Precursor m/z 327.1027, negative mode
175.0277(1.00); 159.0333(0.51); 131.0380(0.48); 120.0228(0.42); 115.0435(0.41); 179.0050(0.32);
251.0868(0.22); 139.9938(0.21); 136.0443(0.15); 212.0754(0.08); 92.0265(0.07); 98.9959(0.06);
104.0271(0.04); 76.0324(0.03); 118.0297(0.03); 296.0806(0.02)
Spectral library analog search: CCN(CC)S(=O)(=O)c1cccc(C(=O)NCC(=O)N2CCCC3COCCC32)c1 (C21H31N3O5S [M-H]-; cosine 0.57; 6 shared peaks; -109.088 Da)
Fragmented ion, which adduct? [M-H]-
Neutral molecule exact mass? 328.1093
Which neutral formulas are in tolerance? C13H18FN4O3P (-0.2 ppm), C14H17F5O3 (+0.6 ppm), C7H17F5N6OS (-1.5 ppm), C14H20N2O5S (+2.1 ppm), C11H22Cl2N4O3 (+9.4 ppm); 67 CHNOPSFCl formulas within 10 ppm
Determine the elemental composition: C14H20N2O5S
What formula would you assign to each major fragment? 251.0868 C12H15N2O2S-, 212.0754 C10H14NO2S-, 179.0050 C8H5NO2S-, 175.0277 C9H5NO3-, 139.9938 C6H4O2S-, 136.0443 C4H10NO2S-, 131.0380 C8H5NO-, 115.0435 C8H5N-
Sum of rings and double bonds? 6
What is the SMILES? CCN(CC)S(=O)(=O)c1ccc(C(=O)NCC(=O)OC)cc1
MS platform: Bruker timsTOF Pro 2
Energy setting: 40 eV
Collision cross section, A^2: 182.6
